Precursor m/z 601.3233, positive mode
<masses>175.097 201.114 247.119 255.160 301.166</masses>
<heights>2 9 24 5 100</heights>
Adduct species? [2M+H]+. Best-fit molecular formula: C16H20N4O2. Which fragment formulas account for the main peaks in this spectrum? 301.166 C16H21N4O2+, 247.119 C12H15N4O2+, 201.114 C11H13N4+. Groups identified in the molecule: amide, benzene ring. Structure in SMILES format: CC(OCC1CC1)C(=O)Nc1cccc(-c2nncn2C)c1. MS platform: Bruker timsTOF Pro 2. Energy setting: stepped 20/40/60 eV. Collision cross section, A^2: 248.1.
